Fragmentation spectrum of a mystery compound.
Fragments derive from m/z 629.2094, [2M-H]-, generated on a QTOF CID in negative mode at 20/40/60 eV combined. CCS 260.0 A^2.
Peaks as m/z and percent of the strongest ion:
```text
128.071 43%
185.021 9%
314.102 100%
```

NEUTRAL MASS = 315.1082
PRECURSOR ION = C30H31F6N2O6-
FORMULA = C15H16F3NO3
GROUPS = carboxylic acid, amide, benzene ring, piperidine, trifluoromethyl
SMILES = O=C(O)C1CCN(C(=O)Cc2ccc(C(F)(F)F)cc2)CC1
